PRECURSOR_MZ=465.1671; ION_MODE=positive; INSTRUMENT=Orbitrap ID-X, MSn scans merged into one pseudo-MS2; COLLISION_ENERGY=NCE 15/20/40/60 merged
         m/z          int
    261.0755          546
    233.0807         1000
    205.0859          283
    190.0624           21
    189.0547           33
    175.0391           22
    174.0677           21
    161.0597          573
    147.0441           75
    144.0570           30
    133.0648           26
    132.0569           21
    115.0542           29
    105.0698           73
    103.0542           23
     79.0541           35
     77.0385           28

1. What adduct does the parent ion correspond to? [M+H]+
2. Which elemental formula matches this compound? C25H24N2O7
3. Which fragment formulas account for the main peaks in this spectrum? 261.0755 C14H13O5+; 233.0807 C13H13O4+; 205.0859 C12H13O3+; 189.0547 C11H9O3+; 161.0597 C10H9O2+; 144.0570 C10H8O+
4. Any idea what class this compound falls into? Carboxylic acids and derivatives
5. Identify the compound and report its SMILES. COc1cc2oc(=O)c(CC(=O)NC(Cc3c[nH]c4ccccc34)C(=O)O)c(C)c2cc1OC
